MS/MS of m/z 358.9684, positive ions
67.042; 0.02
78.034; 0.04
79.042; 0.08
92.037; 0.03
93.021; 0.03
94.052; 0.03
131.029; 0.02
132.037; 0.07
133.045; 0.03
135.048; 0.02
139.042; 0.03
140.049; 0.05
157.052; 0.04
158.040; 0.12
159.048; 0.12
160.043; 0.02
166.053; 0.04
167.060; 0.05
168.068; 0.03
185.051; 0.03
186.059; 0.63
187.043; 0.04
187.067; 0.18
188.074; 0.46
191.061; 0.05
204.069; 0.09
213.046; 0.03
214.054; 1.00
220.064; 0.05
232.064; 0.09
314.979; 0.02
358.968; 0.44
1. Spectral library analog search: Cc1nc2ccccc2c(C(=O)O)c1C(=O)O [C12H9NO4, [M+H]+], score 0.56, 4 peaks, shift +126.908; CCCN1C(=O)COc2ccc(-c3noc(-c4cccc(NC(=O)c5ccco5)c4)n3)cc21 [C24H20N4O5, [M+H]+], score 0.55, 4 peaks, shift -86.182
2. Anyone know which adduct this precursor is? [M+H]+
3. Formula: C12H8FIN2O2
4. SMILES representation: O=C(O)c1ccncc1Nc1ccc(I)cc1F
5. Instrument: Orbitrap ID-X, MSn scans merged into one pseudo-MS2
6. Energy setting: stepped or merged NCE 20/40/45/60
